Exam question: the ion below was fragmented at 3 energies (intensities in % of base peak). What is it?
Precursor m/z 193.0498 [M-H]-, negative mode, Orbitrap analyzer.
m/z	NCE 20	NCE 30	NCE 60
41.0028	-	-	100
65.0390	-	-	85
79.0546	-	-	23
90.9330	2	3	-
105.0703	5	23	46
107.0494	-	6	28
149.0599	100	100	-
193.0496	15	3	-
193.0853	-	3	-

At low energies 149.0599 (C9H9O2-) dominates the spectrum; 41.0028 (C2HO-) does so at high energies.
Determine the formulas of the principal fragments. 149.0599 C9H9O2-, 105.0703 C8H9-, 65.0390 C5H5-, 41.0028 C2HO-. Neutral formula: C10H10O4. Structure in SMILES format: O=C(O)CC1COc2cc(O)ccc21.
